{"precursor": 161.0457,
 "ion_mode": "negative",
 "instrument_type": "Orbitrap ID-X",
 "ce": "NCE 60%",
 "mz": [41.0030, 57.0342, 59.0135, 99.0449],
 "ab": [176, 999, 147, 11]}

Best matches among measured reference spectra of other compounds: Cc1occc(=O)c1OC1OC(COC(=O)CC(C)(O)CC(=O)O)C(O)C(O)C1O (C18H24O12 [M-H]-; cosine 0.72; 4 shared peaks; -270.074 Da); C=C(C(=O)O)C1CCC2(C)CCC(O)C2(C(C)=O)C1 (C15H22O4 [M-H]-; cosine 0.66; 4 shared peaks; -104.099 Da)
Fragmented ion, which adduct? [M-H]-
Exact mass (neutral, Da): 162.0528
Molecular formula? C6H10O5
Major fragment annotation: 59.0135 C2H3O2-, 57.0342 C3H5O-, 41.0030 C2HO-
Telltale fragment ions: 59.0135 = acetate or sugar cross-ring ion
Double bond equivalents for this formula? 2
Which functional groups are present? carboxylic acid; alcohol
Which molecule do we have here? Meglutol
Compound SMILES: CC(O)(CC(=O)O)CC(=O)O
